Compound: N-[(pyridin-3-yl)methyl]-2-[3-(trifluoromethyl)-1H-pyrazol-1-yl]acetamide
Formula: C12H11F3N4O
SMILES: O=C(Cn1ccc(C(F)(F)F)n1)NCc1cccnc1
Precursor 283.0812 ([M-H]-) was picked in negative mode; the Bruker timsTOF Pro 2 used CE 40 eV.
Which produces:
68.997 = 6, 82.010 = 10, 89.014 = 10, 109.020 = 11, 129.027 = 100, 135.018 = 72
CCS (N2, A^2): 161.6
